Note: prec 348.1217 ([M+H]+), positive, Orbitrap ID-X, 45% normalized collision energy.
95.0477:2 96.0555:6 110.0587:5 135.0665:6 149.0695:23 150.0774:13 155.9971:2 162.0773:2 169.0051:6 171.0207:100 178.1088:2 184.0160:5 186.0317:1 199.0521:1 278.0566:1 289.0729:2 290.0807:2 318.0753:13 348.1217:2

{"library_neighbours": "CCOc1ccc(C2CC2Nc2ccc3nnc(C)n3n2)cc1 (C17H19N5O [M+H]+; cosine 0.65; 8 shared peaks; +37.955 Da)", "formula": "C16H18ClN5O2", "smiles": "CCOc1c(Cl)cc(CNc2ccc3nc(C)nn3n2)cc1OC"}
